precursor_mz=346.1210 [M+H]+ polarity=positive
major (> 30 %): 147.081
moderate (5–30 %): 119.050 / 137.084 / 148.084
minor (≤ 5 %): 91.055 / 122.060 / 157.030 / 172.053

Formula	C19H20ClNO3
Precursor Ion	C19H21ClNO3+
Fragments	172.053 C8H11ClNO+, 157.030 C10H5O2+, 147.081 C10H11O+, 137.084 C8H11NO+, 119.050 C8H7O+
Diagnostic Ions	91.055 = benzyl/tropylium
Name	N-(3-chloro-4-methoxyphenyl)-2-(3,4-dihydro-2H-1-benzopyran-6-yl)-N-methylacetamide
Smiles	C(C(=O)N(C)c1ccc(OC)c(Cl)c1)c1ccc2c(c1)CCCO2
Instrument	Bruker timsTOF Pro 2
Collision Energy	40 eV
Ccs	188.5
